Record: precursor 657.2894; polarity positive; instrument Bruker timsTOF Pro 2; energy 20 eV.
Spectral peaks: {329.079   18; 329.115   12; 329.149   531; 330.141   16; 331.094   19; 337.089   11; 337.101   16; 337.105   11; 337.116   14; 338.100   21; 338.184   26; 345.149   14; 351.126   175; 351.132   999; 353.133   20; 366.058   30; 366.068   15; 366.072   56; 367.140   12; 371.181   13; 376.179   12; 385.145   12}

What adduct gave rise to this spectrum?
[2M+H]+
Neutral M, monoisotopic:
328.1423
Molecular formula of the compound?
C18H20N2O4
Proposed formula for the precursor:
C36H41N4O8+
Identify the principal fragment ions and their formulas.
329.149 C18H21N2O4+
